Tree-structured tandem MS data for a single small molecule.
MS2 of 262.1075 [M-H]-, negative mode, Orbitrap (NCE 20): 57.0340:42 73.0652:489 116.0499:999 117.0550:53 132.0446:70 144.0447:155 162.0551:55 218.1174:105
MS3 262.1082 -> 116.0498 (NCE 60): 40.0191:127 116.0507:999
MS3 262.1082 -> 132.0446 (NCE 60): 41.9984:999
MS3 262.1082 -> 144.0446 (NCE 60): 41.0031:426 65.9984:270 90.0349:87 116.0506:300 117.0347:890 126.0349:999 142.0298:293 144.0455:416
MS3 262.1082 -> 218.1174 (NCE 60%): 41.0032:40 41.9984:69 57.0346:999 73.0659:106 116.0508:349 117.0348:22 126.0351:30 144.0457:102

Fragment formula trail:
C14H16NO4- -(C6H10O4)-> C8H6N-
C14H16NO4- -(C6H10O3)-> C8H6NO-
C14H16NO4- -(C5H10O3)-> C9H6NO-
C14H16NO4- -(CO2)-> C13H16NO2-
Q: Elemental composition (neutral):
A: C14H17NO4
Q: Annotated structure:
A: CC(C)(C)OC(=O)N1Cc2ccccc2C1C(=O)O
